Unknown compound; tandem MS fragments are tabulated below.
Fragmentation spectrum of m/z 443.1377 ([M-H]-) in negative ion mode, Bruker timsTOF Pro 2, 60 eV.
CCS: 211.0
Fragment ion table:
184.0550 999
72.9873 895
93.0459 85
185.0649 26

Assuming [M-H]-, subtracting the adduct gives 443.1377 + 1.0073 = 444.1450 Da for the neutral.
Accurate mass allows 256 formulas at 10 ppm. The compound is C19H23F3N4O3S (+1.5 ppm, 9 rings plus double bonds).
Observed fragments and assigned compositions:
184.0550 C7H10N3OS-, loss of C12H12F3NO2
93.0459 C5H5N2-, loss of C14H17F3N2O3S
Fragments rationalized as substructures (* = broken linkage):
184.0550 *Nc1nnc(C2CCOCC2)s1
All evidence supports C19H23F3N4O3S with the connectivity O=C(NCC(CO)Cc1ccccc1C(F)(F)F)Nc1nnc(C2CCOCC2)s1.
